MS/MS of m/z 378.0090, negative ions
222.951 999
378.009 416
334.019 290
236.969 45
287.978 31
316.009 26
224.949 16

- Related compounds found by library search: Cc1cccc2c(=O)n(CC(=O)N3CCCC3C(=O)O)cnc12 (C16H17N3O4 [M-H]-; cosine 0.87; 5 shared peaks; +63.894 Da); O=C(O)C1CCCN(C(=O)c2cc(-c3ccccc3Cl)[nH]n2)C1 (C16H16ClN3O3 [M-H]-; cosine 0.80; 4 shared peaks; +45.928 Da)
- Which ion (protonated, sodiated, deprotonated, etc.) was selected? [M-H]-
- Molecular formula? C15H14BrN3O4
- What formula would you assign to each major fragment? 334.019 C14H13BrN3O2-, 287.978 C12H7BrN3O-, 236.969 C9H6BrN2O-, 222.951 C8H4BrN2O-
- Propose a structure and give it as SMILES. O=C(O)C1CCCN1C(=O)Cn1cnc2ccc(Br)cc2c1=O
- Which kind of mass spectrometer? Bruker timsTOF Pro 2
- Collision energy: 20 eV
- CCS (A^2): 256.6
